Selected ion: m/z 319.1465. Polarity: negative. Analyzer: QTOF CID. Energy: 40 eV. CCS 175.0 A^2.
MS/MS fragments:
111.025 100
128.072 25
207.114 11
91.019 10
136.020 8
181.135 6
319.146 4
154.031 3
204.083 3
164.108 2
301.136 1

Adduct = [M-H]-
Formula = C17H21FN2O3
Smiles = O=C(NC1(C(=O)NCC2CC2)CCCC1)c1c(O)cccc1F
